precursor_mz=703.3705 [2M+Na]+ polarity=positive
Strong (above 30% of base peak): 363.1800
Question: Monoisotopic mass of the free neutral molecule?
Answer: 340.1899
Question: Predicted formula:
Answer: C19H24N4O2
Question: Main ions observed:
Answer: 363.1800 C19H24N4NaO2+
Question: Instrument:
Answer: Bruker timsTOF Pro 2
Question: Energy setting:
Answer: 20/40/60 eV combined
Question: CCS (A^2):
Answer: 262.4
